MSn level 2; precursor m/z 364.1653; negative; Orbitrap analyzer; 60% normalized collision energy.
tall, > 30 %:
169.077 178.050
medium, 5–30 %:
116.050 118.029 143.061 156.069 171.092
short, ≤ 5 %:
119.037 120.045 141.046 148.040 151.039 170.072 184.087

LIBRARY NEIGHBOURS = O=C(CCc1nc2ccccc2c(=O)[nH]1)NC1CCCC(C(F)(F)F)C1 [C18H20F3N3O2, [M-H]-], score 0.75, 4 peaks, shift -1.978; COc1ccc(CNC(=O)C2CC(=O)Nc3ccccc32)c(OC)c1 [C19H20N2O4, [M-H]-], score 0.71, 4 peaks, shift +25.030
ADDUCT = [M-H]-
CANDIDATE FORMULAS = C16H32ClN3S2 (-0.1 ppm), C17H19N9O (+3.6 ppm), C21H23N3O3 (-3.7 ppm); 29 CHNOPSFCl formulas within 5 ppm
FORMULA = C21H23N3O3
PRECURSOR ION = C21H22N3O3-
FRAGMENTS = 178.050 C9H8NO3-; 169.077 C11H9N2-; 143.061 C9H7N2-
GROUPS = ester, methoxy, secondary amine, benzene ring, imidazole
SMILES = CC(NCc1ccc(OC)c(C(=O)OC)c1)c1ncc(-c2ccccc2)[nH]1
